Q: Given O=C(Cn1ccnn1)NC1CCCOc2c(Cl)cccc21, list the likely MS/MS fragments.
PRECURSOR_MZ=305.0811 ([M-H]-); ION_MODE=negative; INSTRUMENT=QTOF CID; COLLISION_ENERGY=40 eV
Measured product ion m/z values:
{68.026[4] "C2H2N3-",82.041[7] "C3H4N3-",97.041[21],125.047[3] "C4H5N4O-",126.996[100] "C6H4ClO-",150.996[6] "C8H4ClO-",154.991[11],171.056[3],179.026[11] "C10H8ClO-",182.048[3],192.010[2],194.002[7] "C9H5ClNO2-",207.033[50],235.025[4]}
